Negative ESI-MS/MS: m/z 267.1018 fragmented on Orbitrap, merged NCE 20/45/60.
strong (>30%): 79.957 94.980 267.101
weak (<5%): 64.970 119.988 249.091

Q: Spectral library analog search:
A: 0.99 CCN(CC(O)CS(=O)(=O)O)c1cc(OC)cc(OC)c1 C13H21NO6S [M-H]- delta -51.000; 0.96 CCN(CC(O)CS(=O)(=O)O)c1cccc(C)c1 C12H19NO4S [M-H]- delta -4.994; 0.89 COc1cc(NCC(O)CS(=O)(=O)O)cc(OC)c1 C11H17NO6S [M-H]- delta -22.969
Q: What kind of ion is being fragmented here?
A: [M-H]-
Q: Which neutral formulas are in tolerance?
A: C9H20N2O5S (-0.8 ppm), C12H16F4O2 (+1.6 ppm), C12H25ClS2 (+1.7 ppm), C15H18F2S (-2.4 ppm); 13 CHNOPSFCl formulas within 5 ppm
Q: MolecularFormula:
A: C9H20N2O5S
Q: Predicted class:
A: Diazinanes / Piperazines
Q: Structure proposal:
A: O=S(=O)(O)CC(O)CN1CCN(CCO)CC1
Q: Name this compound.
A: HEPPSO
